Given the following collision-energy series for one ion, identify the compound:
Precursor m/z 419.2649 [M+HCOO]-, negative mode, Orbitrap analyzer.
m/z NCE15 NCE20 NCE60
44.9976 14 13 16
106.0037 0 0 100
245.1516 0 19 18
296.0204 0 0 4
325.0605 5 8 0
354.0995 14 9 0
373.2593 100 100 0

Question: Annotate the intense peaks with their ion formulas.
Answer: 373.2593 C21H33N4O2-
Question: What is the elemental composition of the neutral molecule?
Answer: C21H34N4O2
Question: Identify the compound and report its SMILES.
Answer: C1CC(CCCC)CCC1c1nc(C#N)c(NCCCN2CCOCC2)o1
